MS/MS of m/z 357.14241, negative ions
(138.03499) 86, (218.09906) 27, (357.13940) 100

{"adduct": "[M-H]-", "candidate_formulas": "C13H20F2N8S (-0.8 ppm), C20H20F2N2O2 (+1.1 ppm), C23H22N2S (-1.9 ppm); 38 CHNOPSFCl formulas within 5 ppm", "formula": "C20H20F2N2O2", "fragments": "218.09906 C13H13FNO-", "smiles": "O=C(NC1CCC(NC(=O)c2cccc(F)c2)CC1)c1cccc(F)c1", "instrument": "Orbitrap ID-X", "collision_energy": "NCE 20%"}
